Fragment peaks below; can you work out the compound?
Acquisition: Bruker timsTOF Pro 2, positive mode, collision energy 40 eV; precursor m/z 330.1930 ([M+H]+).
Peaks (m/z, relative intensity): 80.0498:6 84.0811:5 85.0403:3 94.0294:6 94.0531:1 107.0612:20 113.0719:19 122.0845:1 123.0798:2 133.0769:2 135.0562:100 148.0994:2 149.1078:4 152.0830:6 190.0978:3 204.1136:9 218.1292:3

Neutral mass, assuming [M+H]+: 330.1930 - 1.0073 = 329.1857 Da.
Formula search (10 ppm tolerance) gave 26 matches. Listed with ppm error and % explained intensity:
C17H23N5O2 +1.7 ppm, 100%
C14H24FN5O3 -1.8 ppm, 92%
C15H28N3O3P -3.4 ppm, 92%
C16H28ClN3O2 -3.9 ppm, 91%
C14H27N5O2S -8.6 ppm, 92%
Assigned: C17H23N5O2; ppm error +1.7; rings + double bonds 9.
Product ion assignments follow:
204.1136 C11H14N3O+, loss of C6H10N2O
135.0562 C7H7N2O+, loss of C10H17N3O
113.0719 C5H9N2O+, loss of C12H15N3O
107.0612 C6H7N2+, loss of C11H17N3O2
80.0498 C5H6N+, loss of C12H18N4O2
Conclusion: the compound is CCn1cc(OC2CCCC2NC(=O)c2cnc(C)nc2C)cn1, formula C17H23N5O2.
